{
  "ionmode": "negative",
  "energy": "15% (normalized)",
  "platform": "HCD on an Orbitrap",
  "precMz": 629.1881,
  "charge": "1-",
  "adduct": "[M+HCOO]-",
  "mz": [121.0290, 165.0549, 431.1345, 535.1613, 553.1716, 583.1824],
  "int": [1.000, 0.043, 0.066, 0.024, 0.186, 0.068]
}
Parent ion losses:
CH2O2 (formic acid from the adduct) to 583.1824
Determine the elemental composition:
C30H32O12
What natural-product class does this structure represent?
Terpenoids / Monoterpenoids / Pinane monoterpenoids
Structure, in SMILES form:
CC12CC3(O)OC(O1)C1(COC(=O)c4ccccc4)C3CC21OC1OC(COC(=O)c2ccccc2)C(O)C(O)C1O
Name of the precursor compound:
Benzoylpaeoniflorin
Occurrence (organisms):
Paeonia lactiflora, Paeonia emodi, Paeonia rockii and 5 more
